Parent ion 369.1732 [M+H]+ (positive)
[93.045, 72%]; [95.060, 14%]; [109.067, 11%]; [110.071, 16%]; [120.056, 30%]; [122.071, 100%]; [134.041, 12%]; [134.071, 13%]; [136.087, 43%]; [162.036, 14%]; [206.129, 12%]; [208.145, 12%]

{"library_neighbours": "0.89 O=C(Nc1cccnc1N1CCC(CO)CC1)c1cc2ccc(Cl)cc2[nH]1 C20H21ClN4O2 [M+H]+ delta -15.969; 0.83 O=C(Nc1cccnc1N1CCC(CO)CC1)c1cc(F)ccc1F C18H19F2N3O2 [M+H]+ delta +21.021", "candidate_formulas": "C15H24F4N4S (+0.4 ppm), C11H24N6O8 (+1.0 ppm), C19H26ClFN2O2 (-2.1 ppm), C20H21FN4O2 (+2.9 ppm), C17H25FN4O2S (-6.3 ppm); 69 CHNOPSFCl formulas within 10 ppm", "formula": "C20H21FN4O2", "smiles": "O=C(Nc1cccnc1N1CCC(CO)CC1)c1cc2c(F)cccc2[nH]1", "instrument": "Bruker timsTOF Pro 2", "collision_energy": "60 eV", "ccs": "186.6"}
